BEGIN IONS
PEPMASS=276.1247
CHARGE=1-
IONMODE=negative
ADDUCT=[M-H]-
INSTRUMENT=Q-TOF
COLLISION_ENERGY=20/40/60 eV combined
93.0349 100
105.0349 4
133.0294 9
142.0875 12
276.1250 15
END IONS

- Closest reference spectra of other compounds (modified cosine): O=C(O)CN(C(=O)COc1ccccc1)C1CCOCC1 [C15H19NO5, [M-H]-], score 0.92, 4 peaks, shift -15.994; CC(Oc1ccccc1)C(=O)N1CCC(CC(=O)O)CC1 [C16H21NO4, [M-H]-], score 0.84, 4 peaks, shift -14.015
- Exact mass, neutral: 277.1314
- Formulas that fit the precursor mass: C15H19NO4 (+2.1 ppm), C16H15N5 (-2.8 ppm), C13H16FN5O (-6.9 ppm), C16H20FNS (+7.0 ppm), C8H16FN7O3 (+7.6 ppm); 15 CHNOPSFCl formulas within 10 ppm
- what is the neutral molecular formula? C15H19NO4
- how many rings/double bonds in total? 7
- Translate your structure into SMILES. CC1CCCN(C(=O)COc2ccccc2)C1C(=O)O
